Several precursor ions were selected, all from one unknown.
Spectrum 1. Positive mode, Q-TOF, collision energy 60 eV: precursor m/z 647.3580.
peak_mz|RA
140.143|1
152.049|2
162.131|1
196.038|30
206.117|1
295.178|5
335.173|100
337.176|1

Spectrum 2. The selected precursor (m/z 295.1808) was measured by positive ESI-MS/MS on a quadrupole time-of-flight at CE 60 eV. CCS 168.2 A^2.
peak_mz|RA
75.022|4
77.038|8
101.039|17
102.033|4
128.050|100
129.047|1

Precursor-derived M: 312.1844 from 647.3580 as [2M+Na]+, 312.1841 from 295.1808 as [M+H-H2O]+.
MolecularFormula: C19H24N2O2. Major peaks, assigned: from the [M+H-H2O]+ precursor, 128.050 C9H6N+; 77.038 C6H5+. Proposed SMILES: N1(C(=O)c2nccc3ccccc23)CCCC1(CO)CC(C)C.
